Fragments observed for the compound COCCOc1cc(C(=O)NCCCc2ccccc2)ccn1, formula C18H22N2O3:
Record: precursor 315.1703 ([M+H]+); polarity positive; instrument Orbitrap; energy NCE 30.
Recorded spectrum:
59.049: 47
91.054: 5
94.065: 3
122.023: 35
139.050: 2
257.128: 100
271.144: 2
283.144: 21
315.171: 4
